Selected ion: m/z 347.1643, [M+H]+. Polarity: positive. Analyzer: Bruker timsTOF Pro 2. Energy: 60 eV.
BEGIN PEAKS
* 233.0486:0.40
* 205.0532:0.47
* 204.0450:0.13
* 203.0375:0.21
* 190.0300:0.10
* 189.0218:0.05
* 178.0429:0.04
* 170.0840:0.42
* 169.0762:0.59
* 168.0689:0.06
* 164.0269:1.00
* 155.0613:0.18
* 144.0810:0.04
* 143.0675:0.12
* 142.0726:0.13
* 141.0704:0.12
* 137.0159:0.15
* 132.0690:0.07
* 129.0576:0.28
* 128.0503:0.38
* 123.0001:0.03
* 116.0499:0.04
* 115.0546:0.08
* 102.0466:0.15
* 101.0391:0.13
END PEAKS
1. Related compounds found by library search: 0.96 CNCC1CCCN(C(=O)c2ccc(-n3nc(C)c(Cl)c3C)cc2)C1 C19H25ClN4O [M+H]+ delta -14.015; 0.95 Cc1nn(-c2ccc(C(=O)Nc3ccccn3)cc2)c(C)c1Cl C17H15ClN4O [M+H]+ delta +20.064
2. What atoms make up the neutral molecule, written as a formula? C18H23ClN4O
3. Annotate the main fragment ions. 205.0532 C11H10ClN2+, 170.0840 C11H10N2+, 169.0762 C11H9N2+
4. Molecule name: ({1-[4-(4-chloro-3,5-dimethyl-1H-pyrazol-1-yl)benzoyl]pyrrolidin-3-yl}methyl)(methyl)amine
5. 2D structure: CNCC1CCN(C(=O)c2ccc(-n3nc(C)c(Cl)c3C)cc2)C1
